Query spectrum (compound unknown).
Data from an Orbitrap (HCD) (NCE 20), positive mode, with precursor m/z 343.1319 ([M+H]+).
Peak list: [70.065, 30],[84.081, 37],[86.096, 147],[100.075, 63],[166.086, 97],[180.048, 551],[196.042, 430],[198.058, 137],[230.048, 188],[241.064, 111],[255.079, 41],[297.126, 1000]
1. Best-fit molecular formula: C15H22N2O5S
2. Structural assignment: CC(=O)Nc1cc(S(=O)(=O)NC(CC(C)C)C(=O)O)ccc1C
